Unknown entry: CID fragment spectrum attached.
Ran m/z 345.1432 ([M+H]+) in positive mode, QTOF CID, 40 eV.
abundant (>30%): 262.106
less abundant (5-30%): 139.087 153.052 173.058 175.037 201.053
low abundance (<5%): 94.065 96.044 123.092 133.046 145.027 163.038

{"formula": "C16H19F3N2O3", "groups": "alcohol; tertiary amine; benzene ring; trifluoromethyl", "smiles": "c1c(CN(C)CC(O)COc2ccc(C(F)(F)F)cc2)noc1C"}
